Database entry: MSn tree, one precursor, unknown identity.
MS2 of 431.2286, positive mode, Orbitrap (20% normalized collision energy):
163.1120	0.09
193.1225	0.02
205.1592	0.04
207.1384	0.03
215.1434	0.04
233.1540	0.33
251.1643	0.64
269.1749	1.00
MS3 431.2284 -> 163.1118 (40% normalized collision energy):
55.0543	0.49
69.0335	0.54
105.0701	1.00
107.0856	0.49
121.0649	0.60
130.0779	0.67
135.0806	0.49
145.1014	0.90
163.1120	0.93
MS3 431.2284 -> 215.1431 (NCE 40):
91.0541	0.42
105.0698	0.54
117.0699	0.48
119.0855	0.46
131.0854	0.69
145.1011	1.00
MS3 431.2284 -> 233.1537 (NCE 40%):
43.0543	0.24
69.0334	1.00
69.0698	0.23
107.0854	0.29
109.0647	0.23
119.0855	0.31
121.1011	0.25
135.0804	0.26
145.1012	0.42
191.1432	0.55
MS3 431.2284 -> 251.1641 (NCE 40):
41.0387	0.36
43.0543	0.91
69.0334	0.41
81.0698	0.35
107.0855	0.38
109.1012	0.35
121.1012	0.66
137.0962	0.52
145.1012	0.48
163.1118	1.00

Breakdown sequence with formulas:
C21H35O9+ -(C10H20O8)-> C11H15O+
C21H35O9+ -(C6H16O8)-> C15H19O+
C21H35O9+ -(C6H14O7)-> C15H21O2+
C21H35O9+ -(C6H12O6)-> C15H23O3+
1. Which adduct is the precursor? [M+H]+
2. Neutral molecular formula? C21H34O9
3. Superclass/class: Terpene glycosides
4. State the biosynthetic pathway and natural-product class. Terpenoids; Sesquiterpenoids
5. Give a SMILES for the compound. CC1=C2CC(O)(C(C)(C)O)C(OC3OC(CO)C(O)C(O)C3O)CC(C)C2CC1=O
